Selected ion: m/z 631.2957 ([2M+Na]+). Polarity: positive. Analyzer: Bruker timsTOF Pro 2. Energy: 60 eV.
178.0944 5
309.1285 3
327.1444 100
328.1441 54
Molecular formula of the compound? C15H20N4O3. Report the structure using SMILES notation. CC1OCCNC1C(=O)NCCn1c(=O)[nH]c2ccccc21.
